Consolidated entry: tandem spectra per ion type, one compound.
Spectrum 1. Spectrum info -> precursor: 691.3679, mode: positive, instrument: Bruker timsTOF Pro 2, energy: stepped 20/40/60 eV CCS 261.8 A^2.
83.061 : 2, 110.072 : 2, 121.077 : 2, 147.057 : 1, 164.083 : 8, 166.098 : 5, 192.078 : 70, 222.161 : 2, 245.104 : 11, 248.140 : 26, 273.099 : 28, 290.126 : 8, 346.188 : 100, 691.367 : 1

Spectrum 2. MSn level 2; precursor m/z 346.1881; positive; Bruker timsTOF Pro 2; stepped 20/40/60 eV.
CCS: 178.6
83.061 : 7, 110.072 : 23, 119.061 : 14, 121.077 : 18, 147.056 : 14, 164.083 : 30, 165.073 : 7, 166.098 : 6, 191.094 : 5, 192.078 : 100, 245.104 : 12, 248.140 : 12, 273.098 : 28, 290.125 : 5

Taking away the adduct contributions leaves 345.1803 from 691.3679 as [2M+H]+, 345.1808 from 346.1881 as [M+H]+.
{"formula": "C17H23N5O3", "fragments": "from the [2M+H]+ precursor, 346.188 C17H24N5O3+, 273.099 C13H13N4O3+, 248.140 C13H18N3O2+, 245.104 C12H13N4O2+, 192.078 C9H10N3O2+", "smiles": "N(Cc1ccno1)C(=O)C1CC(=O)N(C(C)(C)C)C1c1cnn(C)c1"}
